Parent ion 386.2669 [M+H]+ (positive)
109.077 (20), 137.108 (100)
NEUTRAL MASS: 385.2590
FORMULA: C20H31N7O
SMILES: CCc1c(CNC2CCN(c3nc(C(=O)NC)nc(C)c3C)C2)cnn1CC
INSTRUMENT: Bruker timsTOF Pro 2
COLLISION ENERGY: 40 eV
CCS: 197.9
